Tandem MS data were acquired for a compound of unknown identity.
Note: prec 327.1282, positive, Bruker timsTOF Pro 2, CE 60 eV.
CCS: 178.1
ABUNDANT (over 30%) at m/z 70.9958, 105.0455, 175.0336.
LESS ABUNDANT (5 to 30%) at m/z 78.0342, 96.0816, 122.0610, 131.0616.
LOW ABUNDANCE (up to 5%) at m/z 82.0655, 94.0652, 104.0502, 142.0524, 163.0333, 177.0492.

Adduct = [M+H]+
Neutral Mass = 326.1201
Precursor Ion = C17H19N4OS+
Fragments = 175.0336 C9H7N2S+, 131.0616 C8H7N2+, 122.0610 C7H8NO+, 105.0455 C6H5N2+, 96.0816 C6H10N+, 82.0655 C5H8N+, 78.0342 C5H4N+
Formula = C17H18N4OS
Rdbe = 11
Groups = tertiary amine; pyridine; piperidine; thiazole
Smiles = c1ccc(-c2nc(CN3CCC(c4ncco4)CC3)cs2)nc1
